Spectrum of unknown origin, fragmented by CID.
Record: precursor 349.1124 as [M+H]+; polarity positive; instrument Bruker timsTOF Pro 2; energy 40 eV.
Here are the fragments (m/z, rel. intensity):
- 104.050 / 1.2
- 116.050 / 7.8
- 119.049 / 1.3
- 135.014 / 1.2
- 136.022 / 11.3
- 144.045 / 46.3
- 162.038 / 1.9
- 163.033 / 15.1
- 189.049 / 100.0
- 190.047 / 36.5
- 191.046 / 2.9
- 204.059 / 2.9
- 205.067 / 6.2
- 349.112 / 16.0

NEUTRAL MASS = 348.1045
PRECURSOR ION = C19H17N4OS+
FRAGMENTS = 189.049 C10H9N2S+, 163.033 C8H7N2S+, 144.045 C9H6NO+, 116.050 C8H6N+
FORMULA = C19H16N4OS
RDBE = 14
GROUPS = amide, nitrile, benzene ring, pyridine, thiazole
SMILES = CC(NC(=O)c1cccc(CC#N)c1)c1nc(-c2cccnc2)cs1
